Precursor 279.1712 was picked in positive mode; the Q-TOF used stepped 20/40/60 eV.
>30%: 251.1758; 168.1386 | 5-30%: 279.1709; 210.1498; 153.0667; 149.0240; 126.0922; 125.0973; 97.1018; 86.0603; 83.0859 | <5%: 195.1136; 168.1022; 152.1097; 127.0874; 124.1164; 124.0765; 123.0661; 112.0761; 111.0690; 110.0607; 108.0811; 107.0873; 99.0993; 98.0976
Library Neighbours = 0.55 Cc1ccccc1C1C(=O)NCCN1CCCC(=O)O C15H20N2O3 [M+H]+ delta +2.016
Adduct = [M+H-H2O]+
Candidate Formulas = C16H20N6 (-1.5 ppm), C15H24N2O4 (+3.0 ppm), C9H25N6O3P (+6.5 ppm), C12H28N2O4S (-8.4 ppm); 21 CHNOPSFCl formulas within 10 ppm
Formula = C15H24N2O4
Neutral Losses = CO (carbon monoxide) to 251.1758
Smiles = Cc1noc(C)c1N(C)C(=O)C(C)(CC(=O)O)CC(C)C
Name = 3-[(3,5-dimethyl-1,2-oxazol-4-yl)(methyl)carbamoyl]-3,5-dimethylhexanoic acid
